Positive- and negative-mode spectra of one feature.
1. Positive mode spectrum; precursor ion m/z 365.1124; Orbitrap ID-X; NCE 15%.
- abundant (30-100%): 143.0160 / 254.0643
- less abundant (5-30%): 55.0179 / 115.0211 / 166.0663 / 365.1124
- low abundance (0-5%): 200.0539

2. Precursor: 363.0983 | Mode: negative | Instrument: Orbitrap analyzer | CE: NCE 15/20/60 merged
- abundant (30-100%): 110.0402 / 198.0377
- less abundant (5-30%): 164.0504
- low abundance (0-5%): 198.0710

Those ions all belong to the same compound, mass 364.1051 from 365.1124 as [M+H]+; 364.1056 from 363.0983 as [M-H]-.
{"formula": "C18H18F2N2O2S", "fragments": "from the [M+H]+ precursor, 254.0643 C12H13FNO2S+, 166.0663 C9H9FNO+, 143.0160 C6H7O2S+, 115.0211 C5H7OS+, 55.0179 C3H3O+", "smiles": "O=C(CCSCCC(=O)Nc1cccc(F)c1)Nc1cccc(F)c1"}
